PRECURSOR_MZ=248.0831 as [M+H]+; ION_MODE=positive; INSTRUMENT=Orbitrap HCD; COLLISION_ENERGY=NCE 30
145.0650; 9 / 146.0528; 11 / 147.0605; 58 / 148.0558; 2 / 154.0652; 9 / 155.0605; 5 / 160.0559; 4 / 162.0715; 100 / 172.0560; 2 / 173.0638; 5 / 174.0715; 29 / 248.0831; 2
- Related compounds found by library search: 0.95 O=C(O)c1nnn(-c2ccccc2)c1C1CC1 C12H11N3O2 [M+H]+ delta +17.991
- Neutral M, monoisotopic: 247.0757
- Formula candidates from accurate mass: C12H10FN3O2 (+0.5 ppm), C13H14NO2P (-1.6 ppm), C7H13F4N3S (-3.3 ppm), C9H11F2N3O3 (-4.1 ppm); 8 CHNOPSFCl formulas within 5 ppm
- Determine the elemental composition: C12H10FN3O2
- Structure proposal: O=C(O)c1nnn(-c2ccc(F)cc2)c1C1CC1
